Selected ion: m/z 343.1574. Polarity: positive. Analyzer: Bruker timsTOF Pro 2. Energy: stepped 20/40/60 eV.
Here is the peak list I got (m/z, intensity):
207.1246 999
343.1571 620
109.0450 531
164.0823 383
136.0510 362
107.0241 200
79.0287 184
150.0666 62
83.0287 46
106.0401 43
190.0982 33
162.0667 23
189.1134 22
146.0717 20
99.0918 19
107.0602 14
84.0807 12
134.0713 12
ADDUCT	[M+H]+
FORMULA	C18H19FN4O2
SMILES	C(=O)(Cc1cccc(F)c1)N1CCCN(C(=O)c2cnccn2)CC1
